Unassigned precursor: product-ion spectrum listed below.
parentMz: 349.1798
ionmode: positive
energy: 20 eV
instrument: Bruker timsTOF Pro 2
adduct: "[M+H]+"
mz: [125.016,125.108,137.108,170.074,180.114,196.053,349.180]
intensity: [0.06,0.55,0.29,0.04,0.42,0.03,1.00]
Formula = C18H25ClN4O
Name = 1-[(2-chlorophenyl)methyl]-1-ethyl-3-[(1-ethyl-3,5-dimethyl-1H-pyrazol-4-yl)methyl]urea
Smiles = C(c1ccccc1Cl)N(CC)C(=O)NCc1c(C)nn(CC)c1C
